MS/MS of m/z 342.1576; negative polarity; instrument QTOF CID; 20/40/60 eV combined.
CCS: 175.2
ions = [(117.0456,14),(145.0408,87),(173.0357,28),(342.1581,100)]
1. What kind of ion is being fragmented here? [M-H]-
2. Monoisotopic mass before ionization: 343.1644
3. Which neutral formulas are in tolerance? C16H29Cl2F2N (+1.1 ppm), C17H21N5O3 (+1.3 ppm), C17H29NO2S2 (+2.6 ppm); 43 CHNOPSFCl formulas within 10 ppm
4. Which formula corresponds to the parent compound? C17H21N5O3
5. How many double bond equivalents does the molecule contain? 10
6. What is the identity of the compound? 1-methyl-8-[2-(2-oxo-2,3-dihydro-1H-1,3-benzodiazol-1-yl)acetyl]-1,3,8-triazaspiro[4.5]decan-2-one
7. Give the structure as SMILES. CN1C(=O)NCC12CCN(C(=O)Cn1c(=O)[nH]c3ccccc31)CC2
